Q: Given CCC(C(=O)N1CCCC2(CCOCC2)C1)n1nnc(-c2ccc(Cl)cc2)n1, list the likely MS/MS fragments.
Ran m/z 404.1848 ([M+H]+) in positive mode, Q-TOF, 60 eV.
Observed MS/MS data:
s, above 30% of base peak: 77.0401 79.0558 91.0553 93.0709 96.0818 110.0976 138.0116 | m, 5-30%: 81.0711 95.0867 97.0659 108.0816 109.1023 126.0924 136.1129 152.1077 154.1243
